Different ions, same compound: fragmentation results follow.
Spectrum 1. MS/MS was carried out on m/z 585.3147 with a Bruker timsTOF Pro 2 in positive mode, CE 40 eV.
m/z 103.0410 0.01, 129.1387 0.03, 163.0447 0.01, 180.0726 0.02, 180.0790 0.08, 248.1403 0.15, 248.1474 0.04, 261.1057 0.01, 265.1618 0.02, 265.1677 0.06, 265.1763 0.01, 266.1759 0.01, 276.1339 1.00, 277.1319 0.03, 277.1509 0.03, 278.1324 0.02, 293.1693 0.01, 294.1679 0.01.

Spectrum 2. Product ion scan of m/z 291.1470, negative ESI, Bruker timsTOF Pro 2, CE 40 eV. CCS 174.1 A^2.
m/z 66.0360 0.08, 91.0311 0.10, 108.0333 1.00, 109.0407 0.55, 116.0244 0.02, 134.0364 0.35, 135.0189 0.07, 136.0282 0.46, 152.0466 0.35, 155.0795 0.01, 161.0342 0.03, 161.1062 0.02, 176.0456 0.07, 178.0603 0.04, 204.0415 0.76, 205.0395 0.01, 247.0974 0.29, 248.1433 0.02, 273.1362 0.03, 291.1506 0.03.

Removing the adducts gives 292.1537 from 585.3147 as [2M+H]+, 292.1543 from 291.1470 as [M-H]-.
Q: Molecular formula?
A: C14H20N4O3
Q: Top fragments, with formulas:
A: from the [M-H]- precursor, 204.0415 C9H6N3O3-, 136.0282 C6H4N2O2-, 134.0364 C6H4N3O-, 109.0407 C5H5N2O-, 108.0333 C5H4N2O-
Q: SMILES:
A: CC(C)CC1C(=O)NCCN1C(=O)c1cc(C(N)=O)c[nH]1
